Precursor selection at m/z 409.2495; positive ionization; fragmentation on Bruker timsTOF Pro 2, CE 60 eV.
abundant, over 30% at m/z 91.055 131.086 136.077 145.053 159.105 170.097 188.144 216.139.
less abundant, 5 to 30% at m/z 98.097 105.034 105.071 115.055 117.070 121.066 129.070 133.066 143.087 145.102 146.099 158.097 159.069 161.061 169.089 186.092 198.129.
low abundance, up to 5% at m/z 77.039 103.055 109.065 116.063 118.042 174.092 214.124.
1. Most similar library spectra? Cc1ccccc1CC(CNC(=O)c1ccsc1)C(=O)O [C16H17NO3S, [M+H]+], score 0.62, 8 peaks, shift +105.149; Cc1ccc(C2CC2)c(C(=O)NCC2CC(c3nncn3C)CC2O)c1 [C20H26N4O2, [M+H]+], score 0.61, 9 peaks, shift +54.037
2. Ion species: [M+H]+
3. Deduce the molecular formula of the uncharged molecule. C25H32N2O3
4. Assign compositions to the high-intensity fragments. 216.139 C14H18NO+; 188.144 C13H18N+; 170.097 C12H12N+; 159.105 C11H13N+; 145.053 C9H7NO+; 136.077 C8H10NO+; 131.086 C10H11+; 91.055 C7H7+
5. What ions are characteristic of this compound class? 91.055 = benzyl/tropylium
6. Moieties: amide; methoxy; benzene ring; pyrrolidine
7. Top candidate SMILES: CCC(c1ccccc1)C1CCCN1C(=O)CC(NC(C)=O)c1ccc(OC)cc1
